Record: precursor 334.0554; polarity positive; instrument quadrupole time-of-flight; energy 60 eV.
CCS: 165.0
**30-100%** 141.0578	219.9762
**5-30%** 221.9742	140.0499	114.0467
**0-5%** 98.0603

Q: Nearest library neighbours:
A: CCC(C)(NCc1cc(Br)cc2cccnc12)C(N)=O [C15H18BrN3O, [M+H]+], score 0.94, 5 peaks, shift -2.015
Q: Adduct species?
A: [M+H]+
Q: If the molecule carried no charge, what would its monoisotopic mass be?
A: 333.0477
Q: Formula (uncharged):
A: C15H16BrN3O
Q: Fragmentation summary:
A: 219.9762 C10H7BrN+, 141.0578 C10H7N+, 140.0499 C10H6N+, 98.0603 C5H8NO+
Q: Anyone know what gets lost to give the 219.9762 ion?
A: C5H10N2O
Q: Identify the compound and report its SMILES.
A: c1(Br)cc(CN2CCNC(=O)CC2)c2ncccc2c1
Q: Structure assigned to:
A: 1-[(6-bromoquinolin-8-yl)methyl]-1,4-diazepan-5-one
